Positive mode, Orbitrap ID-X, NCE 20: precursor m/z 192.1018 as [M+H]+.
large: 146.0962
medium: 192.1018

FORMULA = C11H13NO2
PRECURSOR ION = C11H14NO2+
SMILES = C1(C(=O)O)NCCC1c1ccccc1
